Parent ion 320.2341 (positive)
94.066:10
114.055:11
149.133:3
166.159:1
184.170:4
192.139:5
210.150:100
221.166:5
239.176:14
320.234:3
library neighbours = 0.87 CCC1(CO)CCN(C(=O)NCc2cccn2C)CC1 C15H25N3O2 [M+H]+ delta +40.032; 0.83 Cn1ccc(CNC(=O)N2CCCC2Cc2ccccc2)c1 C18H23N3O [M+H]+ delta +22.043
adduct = [M+H]+
neutral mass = 319.2260
candidate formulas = C11H29N9S (+0.5 ppm), C18H29N3O2 (+2.7 ppm), C13H30ClN7 (+5.3 ppm); 10 CHNOPSFCl formulas within 10 ppm
formula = C18H29N3O2
fragments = 239.176 C13H23N2O2+, 221.166 C13H21N2O+, 210.150 C12H20NO2+, 192.139 C12H18NO+, 184.170 C11H22NO+, 94.066 C6H8N+
smiles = C1(C)CCC(O)C(C2CCCN2C(=O)NCc2cccn2C)C1
instrument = Bruker timsTOF Pro 2
collision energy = 20 eV
ccs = 180.8
